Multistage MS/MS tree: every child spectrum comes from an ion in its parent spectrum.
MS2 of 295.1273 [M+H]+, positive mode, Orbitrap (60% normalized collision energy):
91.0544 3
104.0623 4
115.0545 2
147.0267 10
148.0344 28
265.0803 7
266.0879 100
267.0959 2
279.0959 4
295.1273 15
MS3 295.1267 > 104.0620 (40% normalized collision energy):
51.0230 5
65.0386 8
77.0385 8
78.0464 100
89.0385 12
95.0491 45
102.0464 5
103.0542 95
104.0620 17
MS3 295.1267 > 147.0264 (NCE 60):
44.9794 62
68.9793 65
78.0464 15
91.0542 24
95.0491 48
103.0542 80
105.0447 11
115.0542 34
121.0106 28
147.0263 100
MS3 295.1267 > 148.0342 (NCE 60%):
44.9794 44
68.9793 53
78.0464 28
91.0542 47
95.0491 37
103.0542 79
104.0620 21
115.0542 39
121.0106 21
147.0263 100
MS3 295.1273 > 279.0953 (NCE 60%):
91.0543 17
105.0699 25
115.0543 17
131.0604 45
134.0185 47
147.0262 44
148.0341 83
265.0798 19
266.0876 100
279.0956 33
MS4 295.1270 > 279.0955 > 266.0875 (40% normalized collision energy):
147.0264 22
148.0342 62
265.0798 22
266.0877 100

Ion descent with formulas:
C18H19N2S+ -(C10H11N2S)-> C8H8+
C18H19N2S+ -(CH4)-> C17H15N2S+ -(CH)-> C16H14N2S+
1. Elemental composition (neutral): C18H18N2S
2. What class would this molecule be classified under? Thiazoles
3. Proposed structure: CCCc1cc(-c2nc(-c3ccc(C)cc3)cs2)ccn1
4. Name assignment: Fatostatin
